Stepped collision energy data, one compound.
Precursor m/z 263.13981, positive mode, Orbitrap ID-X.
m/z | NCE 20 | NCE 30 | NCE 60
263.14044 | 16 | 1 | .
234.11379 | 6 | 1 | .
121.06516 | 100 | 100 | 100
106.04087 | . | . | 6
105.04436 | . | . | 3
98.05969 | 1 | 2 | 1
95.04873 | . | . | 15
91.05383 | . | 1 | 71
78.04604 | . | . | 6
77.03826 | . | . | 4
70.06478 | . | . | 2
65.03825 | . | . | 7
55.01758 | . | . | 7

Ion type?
[M+H]+
Molecular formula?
C14H18N2O3
Deduced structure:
COc1cccc(CNC(=O)C2CCC(=O)NC2)c1
